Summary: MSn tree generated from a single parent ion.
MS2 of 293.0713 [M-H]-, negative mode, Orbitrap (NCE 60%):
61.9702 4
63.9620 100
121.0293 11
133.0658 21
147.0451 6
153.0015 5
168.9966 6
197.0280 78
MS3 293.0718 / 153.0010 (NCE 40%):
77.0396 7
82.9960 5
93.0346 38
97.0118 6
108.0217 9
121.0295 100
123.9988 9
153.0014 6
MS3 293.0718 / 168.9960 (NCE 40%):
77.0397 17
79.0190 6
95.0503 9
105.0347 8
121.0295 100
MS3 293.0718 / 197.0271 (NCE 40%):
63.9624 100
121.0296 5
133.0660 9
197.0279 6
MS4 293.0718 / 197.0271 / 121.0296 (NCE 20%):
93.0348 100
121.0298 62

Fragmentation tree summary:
C12H13N4O3S-, minus C5H8N4O gives C7H5O2S-
C12H13N4O3S-, minus C5H8N4 gives C7H5O3S-
C12H13N4O3S-, minus C3H4N4 gives C9H9O3S-
So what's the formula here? C12H14N4O3S
Structure, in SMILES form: Cn1nncc1NS(=O)(=O)c1ccc2c(c1)CCCO2
Proper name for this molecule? N-(1-methyl-1H-1,2,3-triazol-5-yl)-3,4-dihydro-2H-1-benzopyran-6-sulfonamide
